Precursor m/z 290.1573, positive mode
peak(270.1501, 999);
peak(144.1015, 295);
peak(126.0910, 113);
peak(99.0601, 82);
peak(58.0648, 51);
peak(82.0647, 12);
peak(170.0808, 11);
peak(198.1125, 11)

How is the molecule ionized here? [M+H]+
Elemental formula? C14H21F2NO3
What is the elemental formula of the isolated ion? C14H22F2NO3+
MS2 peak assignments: 270.1501 C14H21FNO3+; 144.1015 C7H14NO2+; 126.0910 C7H12NO+; 99.0601 C6H8F+; 58.0648 C3H8N+
Precursor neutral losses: FH (hydrogen fluoride) to 270.1501
What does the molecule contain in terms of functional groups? carboxylic acid; amide; piperidine
Assigned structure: O=C(O)CC1CCN(C(=O)C2CCC(F)(F)CC2)CC1
Which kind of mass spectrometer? Orbitrap ID-X
Collision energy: NCE 30
